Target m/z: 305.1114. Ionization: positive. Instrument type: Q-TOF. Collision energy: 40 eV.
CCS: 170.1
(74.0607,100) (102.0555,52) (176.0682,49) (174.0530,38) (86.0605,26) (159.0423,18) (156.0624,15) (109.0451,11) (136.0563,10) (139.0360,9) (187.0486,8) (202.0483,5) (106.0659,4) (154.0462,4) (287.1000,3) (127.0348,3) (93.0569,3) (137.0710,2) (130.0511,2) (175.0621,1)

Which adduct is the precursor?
[M+H]+
Molecular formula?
C13H15F3N2O3
What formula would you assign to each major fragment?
176.0682 C8H9F3N+; 174.0530 C8H7F3N+; 102.0555 C4H8NO2+; 86.0605 C4H8NO+; 74.0607 C3H8NO+
Loss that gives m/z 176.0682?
C5H7NO3
Assigned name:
N-(2-hydroxyethyl)-N-methyl-N'-[3-(2,2,2-trifluoroethyl)phenyl]ethanediamide
Putative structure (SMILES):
CN(CCO)C(=O)C(=O)Nc1cccc(CC(F)(F)F)c1
